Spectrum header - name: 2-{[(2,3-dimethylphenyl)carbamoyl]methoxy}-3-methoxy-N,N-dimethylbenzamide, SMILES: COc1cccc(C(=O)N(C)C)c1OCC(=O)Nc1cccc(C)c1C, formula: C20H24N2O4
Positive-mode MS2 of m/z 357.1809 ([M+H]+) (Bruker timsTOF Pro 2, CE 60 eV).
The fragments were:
INTENSE (30-100%): m/z 134.0973 [C9H12N+]
MODERATE (5-30%): m/z 151.0397 [C8H7O3+] / 147.0686 [C9H9NO+] / 136.0163 / 119.0737 [C8H9N+] / 118.0657 [C8H8N+] / 108.0213 / 107.0861 [C8H11+] / 105.0706 [C8H9+] / 103.0550 [C8H7+] / 91.0549 [C7H7+] / 79.0546 [C6H7+] / 77.0389 [C6H5+]
FAINT (0-5%): m/z 160.0764 [C10H10NO+] / 132.0816 [C9H10N+] / 122.0364 [C7H6O2+] / 117.0704 / 117.0578 [C8H7N+] / 115.0552 / 93.0342 [C6H5O+]
